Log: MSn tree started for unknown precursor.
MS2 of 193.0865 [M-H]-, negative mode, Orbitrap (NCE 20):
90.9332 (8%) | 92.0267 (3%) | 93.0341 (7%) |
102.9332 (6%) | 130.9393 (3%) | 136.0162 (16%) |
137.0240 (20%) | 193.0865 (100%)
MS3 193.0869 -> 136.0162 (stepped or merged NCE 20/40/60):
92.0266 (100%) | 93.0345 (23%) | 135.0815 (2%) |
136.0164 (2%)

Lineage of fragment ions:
C11H13O3- -(C4H9)-> C7H4O3-
Question: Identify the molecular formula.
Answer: C11H14O3
Question: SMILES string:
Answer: CCCCOC(=O)c1ccc(O)cc1
Question: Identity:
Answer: Butyl 4-hydroxybenzoate
Question: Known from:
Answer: Strychnos cathayensis, Carica papaya
